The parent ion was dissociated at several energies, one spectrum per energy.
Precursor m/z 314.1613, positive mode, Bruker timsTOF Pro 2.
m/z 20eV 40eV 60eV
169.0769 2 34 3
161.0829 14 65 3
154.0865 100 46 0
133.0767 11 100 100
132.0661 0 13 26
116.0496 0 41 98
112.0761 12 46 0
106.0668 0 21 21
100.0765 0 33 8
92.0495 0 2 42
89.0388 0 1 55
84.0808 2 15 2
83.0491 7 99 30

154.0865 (C8H12NO2+) rules the low-energy spectrum, and 133.0767 (C8H9N2+) rules the high-energy one.
- How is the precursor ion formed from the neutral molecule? [M+H]+
- What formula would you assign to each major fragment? 169.0769 C11H9N2+, 161.0829 C8H9N4+, 154.0865 C8H12NO2+, 133.0767 C8H9N2+, 116.0496 C8H6N+, 112.0761 C6H10NO+, 106.0668 C7H8N+, 100.0765 C5H10NO+
- Which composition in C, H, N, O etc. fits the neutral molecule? C16H19N5O2
- Predicted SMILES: O=C(CCNC(=O)C1CCC1)Nc1ccccc1-n1ccnn1
